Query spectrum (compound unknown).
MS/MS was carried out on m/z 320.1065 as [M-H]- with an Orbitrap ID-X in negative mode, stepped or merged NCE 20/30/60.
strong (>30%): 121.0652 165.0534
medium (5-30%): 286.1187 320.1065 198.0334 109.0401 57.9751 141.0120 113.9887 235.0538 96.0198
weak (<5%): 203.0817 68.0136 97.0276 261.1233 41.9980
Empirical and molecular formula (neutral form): C15H19N3O3S
Propose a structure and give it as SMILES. Cc1cccc(C)c1OCC(=O)NNC(=S)NC(=O)C1CC1
